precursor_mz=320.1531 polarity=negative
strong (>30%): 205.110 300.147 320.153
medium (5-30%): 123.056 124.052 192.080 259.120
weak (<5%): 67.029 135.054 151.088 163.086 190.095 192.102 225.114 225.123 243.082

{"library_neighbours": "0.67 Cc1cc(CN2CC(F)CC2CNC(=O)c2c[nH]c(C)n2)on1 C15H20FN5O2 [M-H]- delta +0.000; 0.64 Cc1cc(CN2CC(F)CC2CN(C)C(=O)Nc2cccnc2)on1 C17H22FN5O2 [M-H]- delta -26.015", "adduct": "[M-H]-", "neutral_mass": "321.1601", "candidate_formulas": "C16H24N3O2P (-0.7 ppm), C15H20FN5O2 (+0.9 ppm), C14H24FNO6 (+5.0 ppm), C15H29ClNO2P (-6.4 ppm), C16H29Cl2NO (-7.0 ppm); 25 CHNOPSFCl formulas within 10 ppm", "formula": "C15H20FN5O2", "smiles": "Cc1cc(CN2CC(F)CC2CNC(=O)Cn2cccn2)on1", "instrument": "Bruker timsTOF Pro 2", "collision_energy": "20/40/60 eV combined", "ccs": "173.9"}
